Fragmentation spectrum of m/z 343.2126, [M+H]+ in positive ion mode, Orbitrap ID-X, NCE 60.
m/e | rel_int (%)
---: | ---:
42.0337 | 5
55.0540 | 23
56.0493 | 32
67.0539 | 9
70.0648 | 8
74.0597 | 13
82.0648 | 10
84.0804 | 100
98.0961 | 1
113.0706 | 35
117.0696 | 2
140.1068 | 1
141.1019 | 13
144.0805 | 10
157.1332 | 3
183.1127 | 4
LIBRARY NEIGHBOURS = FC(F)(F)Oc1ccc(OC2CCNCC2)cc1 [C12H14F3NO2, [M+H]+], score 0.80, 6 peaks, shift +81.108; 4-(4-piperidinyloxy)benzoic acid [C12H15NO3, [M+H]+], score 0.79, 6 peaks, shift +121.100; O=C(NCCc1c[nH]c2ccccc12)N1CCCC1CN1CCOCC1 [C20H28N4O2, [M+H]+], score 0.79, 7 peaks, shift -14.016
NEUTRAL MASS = 342.2056
CANDIDATE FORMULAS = C19H34OS2 (+0.6 ppm), C19H26N4O2 (-0.7 ppm), C10H28FN8O2P (-1.1 ppm), C14H29F3N4S (-3.4 ppm), C13H32Cl2N6 (-3.6 ppm); 17 CHNOPSFCl formulas within 5 ppm
FORMULA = C19H26N4O2
FRAGMENTS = 113.0706 C5H9N2O+, 84.0804 C5H10N+, 56.0493 C3H6N+
DIAGNOSTIC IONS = 84.0804 = tetrahydropyridinium (piperidine type)
SMILES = CC(=O)N(C)C1CCN(C(=O)NCCc2cccc3[nH]ccc23)CC1
